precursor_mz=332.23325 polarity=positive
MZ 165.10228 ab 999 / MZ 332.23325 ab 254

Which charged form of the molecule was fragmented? [M+H]+. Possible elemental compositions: C19H29N3O2 (0.0 ppm), C16H30FN3O3 (-3.5 ppm), C14H29F4N3O (+3.9 ppm), C12H26FN9O (+4.6 ppm); 7 CHNOPSFCl formulas within 5 ppm. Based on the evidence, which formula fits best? C19H29N3O2. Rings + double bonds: 7. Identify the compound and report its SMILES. Cc1cc(C2CCCN2CC(=O)N2CCCC3CCCCC32)no1. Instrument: Orbitrap ID-X. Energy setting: 20% (normalized).
